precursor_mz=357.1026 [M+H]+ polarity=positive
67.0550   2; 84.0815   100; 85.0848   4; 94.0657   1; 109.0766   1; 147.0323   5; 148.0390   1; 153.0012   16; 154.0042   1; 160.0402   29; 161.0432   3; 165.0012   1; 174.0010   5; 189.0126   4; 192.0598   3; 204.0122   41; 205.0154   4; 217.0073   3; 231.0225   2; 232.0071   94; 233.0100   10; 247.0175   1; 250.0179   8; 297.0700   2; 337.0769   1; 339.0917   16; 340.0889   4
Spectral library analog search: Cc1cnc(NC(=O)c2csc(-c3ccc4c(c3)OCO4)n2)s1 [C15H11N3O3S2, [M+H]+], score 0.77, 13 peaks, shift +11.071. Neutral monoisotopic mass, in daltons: 356.0943. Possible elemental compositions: C17H14ClFN6 (+0.2 ppm), C17H16N4O3S (+2.8 ppm), C15H13FN8S (-4.1 ppm), C12H22ClF4O3P (+6.2 ppm), C14H18Cl2N6O (+9.6 ppm); 114 CHNOPSFCl formulas within 10 ppm. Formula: C17H16N4O3S. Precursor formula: C17H17N4O3S+. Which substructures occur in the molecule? primary amine; benzene ring; thiazole. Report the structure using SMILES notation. O1COc2cc(-c3nc(-c4nc(C5(N)CCCC5)no4)cs3)ccc21. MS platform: Bruker timsTOF Pro 2. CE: 40 eV. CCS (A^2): 192.3.
